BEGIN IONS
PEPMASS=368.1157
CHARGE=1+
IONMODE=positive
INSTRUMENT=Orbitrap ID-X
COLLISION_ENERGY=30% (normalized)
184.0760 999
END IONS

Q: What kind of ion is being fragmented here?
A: [M+H]+
Q: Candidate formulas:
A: C20H18ClN3O2 (-0.9 ppm), C10H15F6N5O3 (+1.4 ppm), C11H24Cl2FN3O5 (+2.0 ppm), C10H18FN7O5S (+2.7 ppm); 50 CHNOPSFCl formulas within 5 ppm
Q: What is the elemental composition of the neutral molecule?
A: C20H18ClN3O2
Q: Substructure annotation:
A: amide, benzene ring, pyridine, aryl chloride
Q: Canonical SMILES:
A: c1cc2ccccc2nc1CCC(=O)NCC(=O)Nc1ccc(Cl)cc1
